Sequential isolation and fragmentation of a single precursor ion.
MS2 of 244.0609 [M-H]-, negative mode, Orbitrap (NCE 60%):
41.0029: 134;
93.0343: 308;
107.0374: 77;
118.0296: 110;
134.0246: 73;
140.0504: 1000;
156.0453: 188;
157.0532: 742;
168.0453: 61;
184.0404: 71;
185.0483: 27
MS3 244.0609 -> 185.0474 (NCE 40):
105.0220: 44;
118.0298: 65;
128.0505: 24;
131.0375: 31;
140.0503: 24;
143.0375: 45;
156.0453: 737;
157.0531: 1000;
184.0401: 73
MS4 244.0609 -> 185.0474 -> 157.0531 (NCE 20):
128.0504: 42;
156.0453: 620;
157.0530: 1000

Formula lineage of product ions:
C13H10NO4- -(C2H3O2)-> C11H7NO2- -(CO)-> C10H7NO-
- Proposed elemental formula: C13H11NO4
- Structure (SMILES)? COc1ccccc1-n1cc(C(=O)O)ccc1=O
